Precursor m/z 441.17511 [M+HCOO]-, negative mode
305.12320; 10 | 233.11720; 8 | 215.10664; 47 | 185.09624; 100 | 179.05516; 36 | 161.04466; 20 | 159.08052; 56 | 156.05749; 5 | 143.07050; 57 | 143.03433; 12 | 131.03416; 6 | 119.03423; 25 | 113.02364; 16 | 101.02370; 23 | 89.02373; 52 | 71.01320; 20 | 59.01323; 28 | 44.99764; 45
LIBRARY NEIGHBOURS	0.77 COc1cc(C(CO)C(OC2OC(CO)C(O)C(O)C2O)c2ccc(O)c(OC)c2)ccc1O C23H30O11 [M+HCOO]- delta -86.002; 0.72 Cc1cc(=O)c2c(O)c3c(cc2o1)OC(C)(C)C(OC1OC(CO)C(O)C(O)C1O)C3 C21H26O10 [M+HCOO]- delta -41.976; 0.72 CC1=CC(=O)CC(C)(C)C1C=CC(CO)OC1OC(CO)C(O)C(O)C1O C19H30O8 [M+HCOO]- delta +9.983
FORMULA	C20H28O8
FRAGMENTS	185.09624 C13H13O-; 159.08052 C11H11O-; 143.07050 C7H11O3-
SMILES	CC=CC#CC#CC(O)C(C=CCCCO)OC1OC(CO)C(O)C(O)C1O
NAME	Lobetyolin
REPORTED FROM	Platycodon grandiflorus, Codonopsis pilosula, Pratia nummularia, Codonopsis clematidea, among others
INSTRUMENT	Orbitrap ID-X
COLLISION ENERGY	NCE 20%
